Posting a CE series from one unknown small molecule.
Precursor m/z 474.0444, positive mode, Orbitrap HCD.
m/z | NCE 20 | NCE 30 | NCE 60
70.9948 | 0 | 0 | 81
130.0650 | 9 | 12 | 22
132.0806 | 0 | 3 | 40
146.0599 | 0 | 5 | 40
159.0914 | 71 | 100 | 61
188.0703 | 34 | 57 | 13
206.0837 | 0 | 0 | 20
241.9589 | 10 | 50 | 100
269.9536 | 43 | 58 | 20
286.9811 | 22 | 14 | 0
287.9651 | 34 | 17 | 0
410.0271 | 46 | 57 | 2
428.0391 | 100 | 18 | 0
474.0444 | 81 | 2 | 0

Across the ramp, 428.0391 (C21H16Cl2N3OS+) is the base peak at the low end and 241.9589 (C10H6Cl2NS+) at the high end.
Which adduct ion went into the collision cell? [M+H]+
Which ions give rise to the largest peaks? 428.0391 C21H16Cl2N3OS+, 410.0271 C21H14Cl2N3S+, 286.9811 C11H9Cl2N2OS+, 269.9536 C11H6Cl2NOS+, 241.9589 C10H6Cl2NS+, 188.0703 C11H10NO2+, 159.0914 C10H11N2+, 132.0806 C9H10N+
Anyone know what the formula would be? C22H17Cl2N3O3S
Structural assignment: O=C(Cc1csc(-c2c(Cl)cccc2Cl)n1)NC(Cc1c[nH]c2ccccc12)C(=O)O
